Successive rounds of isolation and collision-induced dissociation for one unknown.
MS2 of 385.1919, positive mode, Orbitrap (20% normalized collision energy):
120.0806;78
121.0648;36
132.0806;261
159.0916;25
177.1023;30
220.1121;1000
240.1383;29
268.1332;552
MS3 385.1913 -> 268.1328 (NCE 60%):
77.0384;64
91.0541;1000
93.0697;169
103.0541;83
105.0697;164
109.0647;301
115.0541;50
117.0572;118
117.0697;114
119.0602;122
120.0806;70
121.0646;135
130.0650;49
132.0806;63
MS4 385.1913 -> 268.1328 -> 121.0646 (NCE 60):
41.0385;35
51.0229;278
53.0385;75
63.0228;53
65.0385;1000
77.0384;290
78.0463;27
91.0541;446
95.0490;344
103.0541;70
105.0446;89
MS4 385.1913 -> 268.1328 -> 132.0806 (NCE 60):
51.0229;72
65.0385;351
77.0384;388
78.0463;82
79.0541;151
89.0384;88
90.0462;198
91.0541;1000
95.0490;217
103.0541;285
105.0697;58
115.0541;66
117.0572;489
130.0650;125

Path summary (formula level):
C25H25N2O2+ -(C8H7N)-> C17H18NO2+ -(C9H9NO)-> C8H9O+
C25H25N2O2+ -(C8H7N)-> C17H18NO2+ -(C8H8O2)-> C9H10N+
Question: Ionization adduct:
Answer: [M+H]+
Question: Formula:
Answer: C25H24N2O2
Question: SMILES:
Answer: Cc1cccc(OCC(=O)NCC(c2ccccc2)c2c[nH]c3ccccc23)c1
